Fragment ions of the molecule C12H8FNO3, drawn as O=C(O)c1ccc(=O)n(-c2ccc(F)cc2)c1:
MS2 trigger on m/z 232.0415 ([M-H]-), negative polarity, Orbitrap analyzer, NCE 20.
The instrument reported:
160.056,0.65 [C10H7FN-];187.043,0.06 [C11H6FNO-];188.051,1.00 [C11H7FNO-];232.041,0.07 [C12H7FNO3-]
